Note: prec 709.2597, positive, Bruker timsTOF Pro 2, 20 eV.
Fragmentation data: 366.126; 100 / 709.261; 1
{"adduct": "[2M+Na]+", "formula": "C18H21N3O2S"}
